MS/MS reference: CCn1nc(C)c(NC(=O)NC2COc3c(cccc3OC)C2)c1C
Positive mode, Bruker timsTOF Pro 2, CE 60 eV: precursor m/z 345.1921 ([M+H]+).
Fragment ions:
mass, Abundance, Annotation
69.0450, 0.04, C3H5N2+
77.0387, 0.03, C6H5+
79.0544, 0.02, C6H7+
95.0608, 0.18, C5H7N2+
96.0681, 0.08, C5H8N2+
103.0546, 0.10, C8H7+
105.0700, 0.04, C8H9+
110.0715, 0.07, C5H8N3+
111.0555, 0.03, 
121.0401, 0.12, C6H5N2O+
123.0429, 0.06, C7H7O2+
135.0809, 0.02, C9H11O+
136.0510, 0.03, C6H6N3O+
137.0593, 0.07, C8H9O2+
138.0668, 1.00, C6H8N3O+
166.0980, 0.49, C8H12N3O+
